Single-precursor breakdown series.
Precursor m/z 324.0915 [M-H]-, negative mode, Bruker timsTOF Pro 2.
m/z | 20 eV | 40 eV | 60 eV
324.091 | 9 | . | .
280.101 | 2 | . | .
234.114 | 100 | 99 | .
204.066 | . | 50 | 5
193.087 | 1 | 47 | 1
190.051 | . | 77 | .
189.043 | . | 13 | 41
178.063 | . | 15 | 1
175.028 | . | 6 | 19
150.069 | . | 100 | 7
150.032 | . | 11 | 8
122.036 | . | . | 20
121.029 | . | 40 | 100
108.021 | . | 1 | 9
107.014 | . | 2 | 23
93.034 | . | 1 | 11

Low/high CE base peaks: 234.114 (C13H16NO3-) / 121.029 (C7H5O2-).
1. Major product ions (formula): 234.114 C13H16NO3-, 204.066 C11H10NO3-, 190.051 C10H8NO3-, 189.043 C10H7NO3-, 178.063 C10H10O3-, 175.028 C9H5NO3-, 150.069 C9H10O2-, 150.032 C8H6O3-
2. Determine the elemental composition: C15H19NO5S
3. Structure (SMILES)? CCOc1cc(C(=O)NC2(C(=O)O)CCSC2)ccc1OC
